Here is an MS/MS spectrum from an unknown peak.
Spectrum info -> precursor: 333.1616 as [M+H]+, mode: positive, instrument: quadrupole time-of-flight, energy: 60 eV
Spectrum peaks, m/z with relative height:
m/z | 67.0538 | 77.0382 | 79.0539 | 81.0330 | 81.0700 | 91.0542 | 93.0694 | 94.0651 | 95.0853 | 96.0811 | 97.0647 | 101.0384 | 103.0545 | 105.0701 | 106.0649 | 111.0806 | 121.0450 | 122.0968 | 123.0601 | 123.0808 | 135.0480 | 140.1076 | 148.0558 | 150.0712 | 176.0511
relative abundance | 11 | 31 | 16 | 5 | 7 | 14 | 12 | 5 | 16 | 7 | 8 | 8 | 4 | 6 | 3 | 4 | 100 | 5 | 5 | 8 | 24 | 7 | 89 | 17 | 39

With [M+H]+ as the ion type, we get M = 333.1616 - 1.0073 = 332.1543.
Candidates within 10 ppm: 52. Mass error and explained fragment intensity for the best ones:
C11H21FN8OS +0.1 ppm, 91%
C18H21FN2O3 +2.1 ppm, 100%
C12H22FN6O2P +5.2 ppm, 91%
C16H18F2N6 -5.4 ppm, 88%
C11H18F2N8O2 +6.8 ppm, 91%
Top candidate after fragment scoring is C18H21FN2O3 at +2.1 ppm with RDBE 9.
Consistent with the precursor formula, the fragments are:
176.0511 C10H7FNO+, loss of C8H15NO2
150.0712 C9H9FN+, loss of C9H13NO3
148.0558 C9H7FN+, loss of C9H15NO3
135.0480 C8H6FN+, loss of C10H16NO3
95.0853 C7H11+, loss of C11H11FN2O3
93.0694 C7H9+, loss of C11H13FN2O3
91.0542 C7H7+, loss of C11H15FN2O3
79.0539 C6H7+, loss of C12H15FN2O3
77.0382 C6H5+, loss of C12H17FN2O3; phenyl
Fragmentation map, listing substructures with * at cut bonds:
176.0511 *C(=O)c1cc2c(C)ccc(F)c2[nH]1
150.0712 *c1cc2c(C)ccc(F)c2[nH]1
148.0558 *c1cc2c(C)ccc(F)c2[nH]1
135.0480 *c1cc2c(*)ccc(F)c2[nH]1
These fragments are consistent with N-{1,8-dioxaspiro[4.5]decan-4-yl}-7-fluoro-4-methyl-1H-indole-2-carboxamide, C18H21FN2O3 (Cc1ccc(F)c2[nH]c(C(=O)NC3CCOC34CCOCC4)cc12).
